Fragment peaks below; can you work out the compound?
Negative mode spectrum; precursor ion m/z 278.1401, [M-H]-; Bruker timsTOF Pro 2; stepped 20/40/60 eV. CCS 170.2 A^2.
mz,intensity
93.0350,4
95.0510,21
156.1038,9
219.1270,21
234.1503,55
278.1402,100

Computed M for [M-H]-: 278.1401 + 1.0073 = 279.1474
Formula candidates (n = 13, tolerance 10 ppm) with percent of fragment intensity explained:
C15H21NO4 +1.1 ppm, 100%
C8H21N7O2S -1.3 ppm, 100%
C10H22ClN5O2 +4.2 ppm, 97%
C9H22N5O3P +4.8 ppm, 100%
Coverage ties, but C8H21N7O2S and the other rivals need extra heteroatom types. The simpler C15H21NO4 is right (+1.1 ppm; RDBE 6).
Going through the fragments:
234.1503 C14H20NO2-, loss of carbon dioxide (CO2)
219.1270 C13H17NO2-, loss of C2H3O2
156.1038 C8H14NO2-, loss of C7H6O2
95.0510 C6H7O-, loss of C9H13NO3
93.0350 C6H5O-, loss of C9H15NO3
Structural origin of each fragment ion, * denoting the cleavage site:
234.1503 *CCC1CCCCN1C(=O)c1cc(C)oc1C
219.1270 *CC1CCCCN1C(=O)c1cc(C)oc1C
156.1038 *N1CCCCC1CCC(=O)O
95.0510 *c1cc(C)oc1C
Candidate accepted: C1(CCC(=O)O)CCCCN1C(=O)c1cc(C)oc1C, C15H21NO4.
